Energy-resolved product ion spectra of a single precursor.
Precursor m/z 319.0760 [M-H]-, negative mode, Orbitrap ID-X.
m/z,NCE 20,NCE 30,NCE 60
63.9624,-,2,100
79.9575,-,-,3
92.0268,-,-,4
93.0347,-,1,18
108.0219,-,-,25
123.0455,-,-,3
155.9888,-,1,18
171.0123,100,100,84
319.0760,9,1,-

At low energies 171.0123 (C7H7O3S-) dominates the spectrum; 63.9624 (O2S-) does so at high energies.
Empirical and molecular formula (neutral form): C15H16N2O4S. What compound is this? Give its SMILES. COc1ccc(S(=O)(=O)NNC(=O)c2ccccc2C)cc1. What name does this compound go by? 4-methoxy-N'-(2-methylbenzoyl)benzenesulfonohydrazide.
